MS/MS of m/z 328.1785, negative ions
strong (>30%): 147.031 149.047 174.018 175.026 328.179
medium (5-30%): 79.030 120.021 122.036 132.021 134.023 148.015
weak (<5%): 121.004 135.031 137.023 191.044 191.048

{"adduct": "[M-H]-", "neutral_mass": "329.1852", "candidate_formulas": "C14H24FN5O3 (-1.6 ppm), C17H23N5O2 (+1.8 ppm), C10H28N5O5P (+9.0 ppm); 26 CHNOPSFCl formulas within 10 ppm", "formula": "C17H23N5O2", "precursor_ion": "C17H22N5O2-", "fragments": "191.044 C7H5N5O2-; 175.026 C7H3N4O2-; 174.018 C7H2N4O2-; 149.047 C6H5N4O-; 147.031 C6H3N4O-; 135.031 C5H3N4O-; 132.021 C6H2N3O-; 120.021 C5H2N3O-", "rdbe": "9", "smiles": "CC1(C)C2CCC1(C)C(NC(=O)Cn1[nH]cc3c(=O)ncnc1-3)C2", "instrument": "Bruker timsTOF Pro 2", "collision_energy": "40 eV", "ccs": "179.8"}
